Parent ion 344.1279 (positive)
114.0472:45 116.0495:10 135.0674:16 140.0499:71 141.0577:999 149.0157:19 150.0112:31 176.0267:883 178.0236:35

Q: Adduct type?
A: [M+H]+
Q: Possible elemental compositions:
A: C14H19ClFN5O2 (-1.5 ppm), C17H18ClN5O (+1.9 ppm), C9H19ClF5N5O (+2.3 ppm), C16H22ClNO5 (+5.8 ppm), C20H14FN5 (-7.9 ppm); 69 CHNOPSFCl formulas within 10 ppm
Q: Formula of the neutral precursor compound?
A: C17H18ClN5O
Q: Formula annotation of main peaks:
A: 176.0267 C10H7ClN+, 141.0577 C10H7N+, 140.0499 C10H6N+
Q: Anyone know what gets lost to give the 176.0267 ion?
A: C7H12N4O
Q: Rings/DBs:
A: 11
Q: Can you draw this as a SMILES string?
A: COC1CC(c2ncn[nH]2)N(Cc2ccc(Cl)c3cccnc23)C1
Q: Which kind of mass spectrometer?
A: Bruker timsTOF Pro 2
Q: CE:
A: 60 eV
Q: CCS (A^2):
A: 175.2
